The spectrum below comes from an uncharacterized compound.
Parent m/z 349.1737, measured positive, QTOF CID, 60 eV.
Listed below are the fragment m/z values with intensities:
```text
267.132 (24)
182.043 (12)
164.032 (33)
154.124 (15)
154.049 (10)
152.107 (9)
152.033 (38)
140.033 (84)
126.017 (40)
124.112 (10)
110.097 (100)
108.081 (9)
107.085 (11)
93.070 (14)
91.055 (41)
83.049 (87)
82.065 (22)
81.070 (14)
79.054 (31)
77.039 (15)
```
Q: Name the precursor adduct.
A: [M+H]+
Q: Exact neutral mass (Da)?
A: 348.1661
Q: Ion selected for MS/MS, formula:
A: C16H24F3N2O3+
Q: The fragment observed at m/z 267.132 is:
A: C11H18F3N2O2+
Q: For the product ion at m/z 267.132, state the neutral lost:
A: C5H6O
Q: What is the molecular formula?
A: C16H23F3N2O3
Q: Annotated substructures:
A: amide, piperidine, trifluoromethyl
Q: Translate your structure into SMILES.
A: CC1CC1C(=O)N1CCC(C2OCCC2NC(=O)C(F)(F)F)CC1
